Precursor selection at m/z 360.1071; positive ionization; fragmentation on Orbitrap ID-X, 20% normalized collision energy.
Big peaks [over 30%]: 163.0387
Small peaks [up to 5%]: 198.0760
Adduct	[M+H]+
Formula	C18H17NO7
Rdbe	11
